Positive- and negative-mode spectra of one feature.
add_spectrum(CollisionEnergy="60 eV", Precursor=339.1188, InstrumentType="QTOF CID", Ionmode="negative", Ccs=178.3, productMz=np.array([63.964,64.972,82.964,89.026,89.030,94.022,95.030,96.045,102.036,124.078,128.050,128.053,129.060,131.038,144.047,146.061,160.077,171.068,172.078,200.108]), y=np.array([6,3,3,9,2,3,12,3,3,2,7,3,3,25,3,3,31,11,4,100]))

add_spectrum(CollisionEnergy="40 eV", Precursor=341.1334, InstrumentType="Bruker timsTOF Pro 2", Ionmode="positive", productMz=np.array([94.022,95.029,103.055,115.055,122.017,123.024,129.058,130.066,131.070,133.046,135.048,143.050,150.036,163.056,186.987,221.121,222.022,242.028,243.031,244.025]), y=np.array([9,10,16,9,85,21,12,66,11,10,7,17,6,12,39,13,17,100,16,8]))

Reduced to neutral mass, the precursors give 340.1261 from 339.1188 as [M-H]-; 340.1261 from 341.1334 as [M+H]+.
Give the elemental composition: C16H21FN2O3S
Which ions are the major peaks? from the [M+H]+ precursor, 242.028 C10H9FNO3S+; 222.022 C10H8NO3S+; 186.987 C7H4FO3S+; 163.056 C10H8FO+; 122.017 C7H3FO+
Structure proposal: C=C(C)CN(CC)C(=O)c1ccc(F)c(S(=O)(=O)NC2CC2)c1
Identity: 3-(cyclopropylsulfamoyl)-N-ethyl-4-fluoro-N-(2-methylprop-2-en-1-yl)benzamide
